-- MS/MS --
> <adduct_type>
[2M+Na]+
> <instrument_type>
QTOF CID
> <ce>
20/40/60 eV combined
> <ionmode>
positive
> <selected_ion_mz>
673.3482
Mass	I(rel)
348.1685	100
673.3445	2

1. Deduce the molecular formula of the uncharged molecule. C19H23N3O2
2. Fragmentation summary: 348.1685 C19H23N3NaO2+
